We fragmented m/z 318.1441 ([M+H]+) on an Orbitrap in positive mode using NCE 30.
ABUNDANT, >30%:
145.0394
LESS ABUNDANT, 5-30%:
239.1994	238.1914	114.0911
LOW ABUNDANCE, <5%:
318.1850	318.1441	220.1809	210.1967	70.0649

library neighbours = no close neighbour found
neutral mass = 317.1376
formula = C16H19N3O4
precursor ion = C16H20N3O4+
fragments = 145.0394 C8H5N2O+; 114.0911 C6H12NO+
